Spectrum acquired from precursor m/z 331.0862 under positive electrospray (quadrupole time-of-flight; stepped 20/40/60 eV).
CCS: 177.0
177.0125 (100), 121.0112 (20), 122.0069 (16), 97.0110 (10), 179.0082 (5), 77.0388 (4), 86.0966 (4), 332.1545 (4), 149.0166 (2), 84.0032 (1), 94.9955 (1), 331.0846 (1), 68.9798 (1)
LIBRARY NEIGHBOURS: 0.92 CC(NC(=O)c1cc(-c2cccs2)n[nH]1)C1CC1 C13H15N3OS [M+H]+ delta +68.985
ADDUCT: [M+H]+
NEUTRAL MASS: 330.0787
CANDIDATE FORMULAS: C15H14N4O3S (+0.8 ppm), C9H20Cl2N6OS (-2.2 ppm), C10H17F6O3P (-9.2 ppm); 83 CHNOPSFCl formulas within 10 ppm
FORMULA: C15H14N4O3S
PRECURSOR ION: C15H15N4O3S+
FRAGMENTS: 177.0125 C8H5N2OS+
GROUPS: amide; imide; thiophene; pyrazole
SMILES: O=C1CC(N(C(=O)c2cc(-c3cccs3)n[nH]2)C2CC2)C(=O)N1
